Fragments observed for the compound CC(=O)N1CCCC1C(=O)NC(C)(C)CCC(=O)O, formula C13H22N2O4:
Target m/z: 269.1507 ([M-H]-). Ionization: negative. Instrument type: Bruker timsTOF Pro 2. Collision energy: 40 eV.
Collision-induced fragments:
86.0978|37 C5H12N-
96.0456|41 C5H6NO-
112.0763|91 C6H10NO-
113.0719|310 C5H9N2O-
155.1189|259 C8H15N2O-
181.1347|163 C10H17N2O-
183.1507|1000 C10H19N2O-
